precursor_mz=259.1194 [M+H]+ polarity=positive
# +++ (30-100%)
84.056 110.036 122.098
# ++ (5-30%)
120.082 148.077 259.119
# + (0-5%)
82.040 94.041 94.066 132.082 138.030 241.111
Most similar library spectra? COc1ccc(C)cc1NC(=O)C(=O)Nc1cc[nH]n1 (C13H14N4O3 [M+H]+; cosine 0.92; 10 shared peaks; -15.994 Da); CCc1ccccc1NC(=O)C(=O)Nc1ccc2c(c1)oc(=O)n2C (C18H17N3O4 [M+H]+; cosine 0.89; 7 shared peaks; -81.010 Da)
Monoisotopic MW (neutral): 258.1117
Which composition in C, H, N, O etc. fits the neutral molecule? C13H14N4O2
Propose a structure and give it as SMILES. CCc1ccc(NC(=O)C(=O)Nc2cc[nH]n2)cc1
Instrument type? Bruker timsTOF Pro 2
Which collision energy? 20 eV
CCS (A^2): 168.9
